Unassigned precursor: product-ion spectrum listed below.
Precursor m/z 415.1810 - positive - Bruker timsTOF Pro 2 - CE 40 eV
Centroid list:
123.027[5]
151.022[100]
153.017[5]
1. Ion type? [M+H]+
2. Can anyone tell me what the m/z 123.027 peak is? C7H7S+
3. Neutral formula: C21H26N4O3S
4. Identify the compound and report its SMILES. N(CC1CCCN(C(=O)c2ccccc2SC)C1)C(=O)c1c(C)c(C)n[nH]c1=O
